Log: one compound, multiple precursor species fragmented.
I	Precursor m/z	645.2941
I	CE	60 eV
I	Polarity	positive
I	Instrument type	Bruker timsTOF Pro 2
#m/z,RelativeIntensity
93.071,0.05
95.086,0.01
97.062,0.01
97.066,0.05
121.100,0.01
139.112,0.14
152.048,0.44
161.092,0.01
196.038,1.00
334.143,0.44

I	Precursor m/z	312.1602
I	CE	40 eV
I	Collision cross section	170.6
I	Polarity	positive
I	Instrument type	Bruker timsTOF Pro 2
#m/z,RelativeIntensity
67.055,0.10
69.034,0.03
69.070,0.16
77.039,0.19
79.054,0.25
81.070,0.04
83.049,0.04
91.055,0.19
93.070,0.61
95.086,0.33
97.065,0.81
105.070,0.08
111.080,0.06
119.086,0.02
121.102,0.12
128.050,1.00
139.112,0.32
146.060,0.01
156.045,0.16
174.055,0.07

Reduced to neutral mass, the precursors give 311.1524 from 645.2941 as [2M+Na]+, 311.1529 from 312.1602 as [M+H]+.
Molecular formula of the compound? C19H21NO3. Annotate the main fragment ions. from the [M+H]+ precursor, 139.112 C9H15O+, 128.050 C9H6N+, 97.065 C6H9O+, 95.086 C7H11+, 93.070 C7H9+. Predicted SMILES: CC1(C)C2OCCCC2C1OC(=O)c1nccc2ccccc12.
